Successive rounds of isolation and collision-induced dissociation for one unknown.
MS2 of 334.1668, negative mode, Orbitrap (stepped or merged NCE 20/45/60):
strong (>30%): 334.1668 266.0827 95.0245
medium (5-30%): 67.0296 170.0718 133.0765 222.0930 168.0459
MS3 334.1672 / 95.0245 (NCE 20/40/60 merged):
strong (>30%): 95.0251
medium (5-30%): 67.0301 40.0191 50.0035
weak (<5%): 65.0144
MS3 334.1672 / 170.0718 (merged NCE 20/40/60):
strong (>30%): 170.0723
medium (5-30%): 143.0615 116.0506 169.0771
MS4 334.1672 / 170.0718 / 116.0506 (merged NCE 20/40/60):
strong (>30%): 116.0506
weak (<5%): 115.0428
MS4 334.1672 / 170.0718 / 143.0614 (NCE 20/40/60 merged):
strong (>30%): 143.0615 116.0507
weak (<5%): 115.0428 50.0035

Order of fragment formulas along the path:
C19H20N5O-, minus C15H17N3 gives C4H3N2O-
C19H20N5O-, minus C9H12N2O gives C10H8N3-, minus C2H2N2 gives C8H6N-
C19H20N5O-, minus C9H12N2O gives C10H8N3-, minus CHN gives C9H7N2-
1. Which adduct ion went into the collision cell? [M-H]-
2. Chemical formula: C19H21N5O
3. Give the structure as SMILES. OC(c1ncc[nH]1)C1CCN(c2cnc(-c3ccccc3)cn2)CC1
